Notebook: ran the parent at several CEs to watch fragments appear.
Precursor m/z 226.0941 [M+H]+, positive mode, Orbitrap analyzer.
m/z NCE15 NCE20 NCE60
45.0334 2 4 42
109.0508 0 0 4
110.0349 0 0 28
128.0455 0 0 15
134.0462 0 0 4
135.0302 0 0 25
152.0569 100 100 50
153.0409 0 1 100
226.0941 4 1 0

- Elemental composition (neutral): C8H11N5O3
- Chemical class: Imidazopyrimidines / Purines and purine derivatives
- Which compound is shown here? acyclovir
- Structural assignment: Nc1nc(=O)c2ncn(COCCO)c2[nH]1
